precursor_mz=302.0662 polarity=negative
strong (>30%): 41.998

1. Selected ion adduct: [M+Cl]-
2. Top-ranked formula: C10H13N5O4
3. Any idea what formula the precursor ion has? C10H13ClN5O4-
4. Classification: Nucleosides, nucleotides, and analogues > Pyrimidine nucleosides > Pyrimidine 2,3-dideoxyribonucleosides
5. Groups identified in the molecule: alcohol; pyrimidine
6. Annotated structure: Cc1cn(C2CC(N=[N+]=[N-])C(CO)O2)c(=O)[nH]c1=O
7. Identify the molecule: zidovudine [azt]
8. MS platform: Orbitrap ID-X
9. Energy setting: 60% (normalized)
